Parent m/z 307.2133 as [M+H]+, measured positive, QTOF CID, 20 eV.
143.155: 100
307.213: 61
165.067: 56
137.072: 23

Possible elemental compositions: C16H26N4O2 (+1.5 ppm), C16H34OS2 (+3.0 ppm), C15H30O6 (+5.8 ppm); 11 CHNOPSFCl formulas within 10 ppm. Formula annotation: C16H26N4O2. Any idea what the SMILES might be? Cc1nc(C)c(CC(=O)N2CCN(CC(C)C)CC2)c(=O)[nH]1. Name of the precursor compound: 2,6-dimethyl-5-{2-[4-(2-methylpropyl)piperazin-1-yl]-2-oxoethyl}-3,4-dihydropyrimidin-4-one.
